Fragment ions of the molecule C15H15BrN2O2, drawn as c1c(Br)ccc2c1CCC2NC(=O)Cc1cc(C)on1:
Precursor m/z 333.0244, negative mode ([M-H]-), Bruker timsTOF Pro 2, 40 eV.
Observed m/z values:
138.043; 1000 <C6H6N2O2->
96.033; 369 <C4H4N2O->
78.919; 270 <Br->
94.028; 41 <C5H4NO->
95.025; 30 <C4H3N2O->
Collision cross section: 172.9
